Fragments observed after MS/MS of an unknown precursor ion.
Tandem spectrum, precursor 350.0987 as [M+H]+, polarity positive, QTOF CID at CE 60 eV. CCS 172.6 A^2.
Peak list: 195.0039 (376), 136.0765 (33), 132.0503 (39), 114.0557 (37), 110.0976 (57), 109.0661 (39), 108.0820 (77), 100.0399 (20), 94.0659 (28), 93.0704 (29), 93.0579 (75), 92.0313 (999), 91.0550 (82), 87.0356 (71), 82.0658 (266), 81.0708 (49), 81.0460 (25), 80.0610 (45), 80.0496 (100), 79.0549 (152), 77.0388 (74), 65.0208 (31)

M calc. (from [M+H]+): 350.0987 - 1.0073 = 349.0914 Da
Candidates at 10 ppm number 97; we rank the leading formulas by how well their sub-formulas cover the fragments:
C12H15F3N5O2P -0.4 ppm, 100%
C11H11F4N7O2 +1.1 ppm, 100%
C13H17F2N3O4S +1.8 ppm, 100%
C8H12F5N7O3 -2.2 ppm, 100%
Coverage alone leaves C13H17F2N3O4S and C11H11F4N7O2 tied. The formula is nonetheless C13H17F2N3O4S (+1.8 ppm, RDBE 6).
Top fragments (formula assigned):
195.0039 C5H5F2N2O2S+, loss of C8H13NO2
93.0579 C6H7N+, loss of C7H11F2N2O4S
82.0658 C5H8N+, loss of C8H10F2N2O4S
80.0496 C5H6N+, loss of C8H12F2N2O4S
77.0388 C6H5+, loss of C7H13F2N3O4S
Parts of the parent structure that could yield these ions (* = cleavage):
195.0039 *S(=O)(=O)c1cnn(CC(F)F)c1
Solution: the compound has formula C13H17F2N3O4S and SMILES O=C(O)C1CC12CCN(S(=O)(=O)c1cnn(CC(F)F)c1)CC2.
